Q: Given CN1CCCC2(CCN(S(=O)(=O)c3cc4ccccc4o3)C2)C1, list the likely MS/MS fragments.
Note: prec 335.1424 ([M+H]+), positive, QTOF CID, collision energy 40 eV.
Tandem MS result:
Ion m/z:
335.143, 180.996, 110.097, 133.029, 111.104, 153.139, 96.081, 124.113
RA:
100, 71, 42, 36, 35, 28, 25, 22
CCS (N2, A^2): 181.0
